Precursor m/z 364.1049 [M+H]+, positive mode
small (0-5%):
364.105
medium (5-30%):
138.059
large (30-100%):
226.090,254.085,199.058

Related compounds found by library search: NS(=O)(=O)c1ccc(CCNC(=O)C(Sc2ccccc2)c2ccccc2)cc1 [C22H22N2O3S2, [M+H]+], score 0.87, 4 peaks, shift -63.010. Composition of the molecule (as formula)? C18H21NO3S2. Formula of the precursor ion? C18H22NO3S2+. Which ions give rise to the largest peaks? 254.085 C12H16NO3S+, 226.090 C11H16NO2S+, 199.058 C13H11S+, 138.059 C4H12NO2S+. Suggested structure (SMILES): CCS(=O)(=O)CCNC(=O)C(Sc1ccccc1)c1ccccc1. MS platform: Bruker timsTOF Pro 2. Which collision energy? 20 eV. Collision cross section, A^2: 182.1.
